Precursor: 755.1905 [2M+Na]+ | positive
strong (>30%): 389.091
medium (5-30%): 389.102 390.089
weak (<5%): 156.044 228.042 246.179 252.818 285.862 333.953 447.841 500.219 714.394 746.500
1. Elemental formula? C17H20Cl2N4O
2. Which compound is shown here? 1-(2,4-dichlorophenyl)-N-[(4,5-dimethyl-4H-1,2,4-triazol-3-yl)methyl]cyclopentane-1-carboxamide
3. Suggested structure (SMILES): Cc1nnc(CNC(=O)C2(c3ccc(Cl)cc3Cl)CCCC2)n1C
4. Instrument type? Bruker timsTOF Pro 2
5. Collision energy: 60 eV
6. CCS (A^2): 266.5
